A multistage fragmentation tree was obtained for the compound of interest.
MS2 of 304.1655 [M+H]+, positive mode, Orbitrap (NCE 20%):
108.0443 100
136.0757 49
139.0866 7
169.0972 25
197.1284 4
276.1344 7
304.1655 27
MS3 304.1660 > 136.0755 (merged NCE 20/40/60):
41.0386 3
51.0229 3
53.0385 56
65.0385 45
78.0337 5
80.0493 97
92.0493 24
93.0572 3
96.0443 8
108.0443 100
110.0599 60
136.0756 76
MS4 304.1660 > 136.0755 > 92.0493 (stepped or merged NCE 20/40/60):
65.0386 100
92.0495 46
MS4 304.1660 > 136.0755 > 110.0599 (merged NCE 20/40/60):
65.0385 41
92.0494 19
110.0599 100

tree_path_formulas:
C16H22N3O3+ -(C8H12N2O2)-> C8H10NO+ -(C2H4O)-> C6H6N+
C16H22N3O3+ -(C8H12N2O2)-> C8H10NO+ -(C2H2)-> C6H8NO+
Which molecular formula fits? C16H21N3O3. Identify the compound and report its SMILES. CCOc1ncccc1CN(C)C(=O)Cc1c(C)noc1C. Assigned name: 2-(3,5-DIMETHYL-1,2-OXAZOL-4-YL)-N-[(2-ETHOXYPYRIDIN-3-YL)METHYL]-N-METHYLACETAMIDE.
